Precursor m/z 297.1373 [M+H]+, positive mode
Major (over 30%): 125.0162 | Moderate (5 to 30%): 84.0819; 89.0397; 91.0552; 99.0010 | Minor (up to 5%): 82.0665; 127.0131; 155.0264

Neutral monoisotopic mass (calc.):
296.1292
Determine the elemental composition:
C15H21ClN2O2
Precursor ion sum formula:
C15H22ClN2O2+
Exercise: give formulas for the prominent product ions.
125.0162 C7H6Cl+; 99.0010 C5H4Cl+; 89.0397 C7H5+
Name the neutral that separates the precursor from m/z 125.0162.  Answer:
C8H16N2O2
Which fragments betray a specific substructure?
125.0162 = chlorobenzyl, 91.0552 = benzyl/tropylium
Number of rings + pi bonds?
6
Best-matching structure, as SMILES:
COc1ccc(Cl)cc1CN(C)C(=O)C1(C)CCNC1
Which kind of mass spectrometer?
Bruker timsTOF Pro 2
Energy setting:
60 eV
Collision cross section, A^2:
171.4
